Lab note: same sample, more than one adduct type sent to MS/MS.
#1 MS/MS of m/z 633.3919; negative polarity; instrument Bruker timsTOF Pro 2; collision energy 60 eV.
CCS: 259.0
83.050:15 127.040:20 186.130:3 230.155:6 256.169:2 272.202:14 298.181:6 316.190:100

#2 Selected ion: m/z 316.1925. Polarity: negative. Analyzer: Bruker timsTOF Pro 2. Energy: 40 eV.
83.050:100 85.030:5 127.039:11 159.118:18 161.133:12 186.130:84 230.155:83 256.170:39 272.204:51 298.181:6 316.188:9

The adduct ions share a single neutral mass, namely 317.1996 from 633.3919 as [2M-H]-, 317.1998 from 316.1925 as [M-H]-.
1. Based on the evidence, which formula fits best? C19H27NO3
2. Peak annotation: from the [2M-H]- precursor, 316.190 C19H26NO3-, 272.202 C18H26NO-, 230.155 C15H20NO-, 127.040 C6H7O3-, 83.050 C5H7O-
3. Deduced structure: c12cc(C(C)(C)C)ccc1CCN(C(=O)CC(C)CC(=O)O)C2
4. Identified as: 5-(7-tert-butyl-1,2,3,4-tetrahydroisoquinolin-2-yl)-3-methyl-5-oxopentanoic acid
